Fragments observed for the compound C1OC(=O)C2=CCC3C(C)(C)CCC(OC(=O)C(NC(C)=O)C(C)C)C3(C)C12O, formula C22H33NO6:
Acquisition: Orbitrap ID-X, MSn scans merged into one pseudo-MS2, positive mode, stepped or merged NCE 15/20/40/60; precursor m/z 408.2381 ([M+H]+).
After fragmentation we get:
55.0542:33 72.0806:100 91.0542:30 114.0913:36 131.0855:36 133.0284:31 160.0969:57 231.1382:98
